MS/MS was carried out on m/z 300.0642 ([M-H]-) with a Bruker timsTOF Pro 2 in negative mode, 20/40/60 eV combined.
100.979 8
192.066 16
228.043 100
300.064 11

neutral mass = 301.0717
formula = C13H16ClNO5
rdbe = 6
smiles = O=C(c1ccc(Cl)o1)N(CCC(=O)O)C1CCOCC1
